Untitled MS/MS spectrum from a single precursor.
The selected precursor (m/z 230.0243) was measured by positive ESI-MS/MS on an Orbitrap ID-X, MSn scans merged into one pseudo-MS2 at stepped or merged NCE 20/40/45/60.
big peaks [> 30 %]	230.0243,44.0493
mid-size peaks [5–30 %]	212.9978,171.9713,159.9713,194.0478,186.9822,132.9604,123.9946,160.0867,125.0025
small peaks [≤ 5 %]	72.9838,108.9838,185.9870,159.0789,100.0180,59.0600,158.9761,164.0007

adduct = [M+H]+
formula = C9H9Cl2N3
name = clonidine
smiles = Clc1cccc(Cl)c1NC1=NCCN1
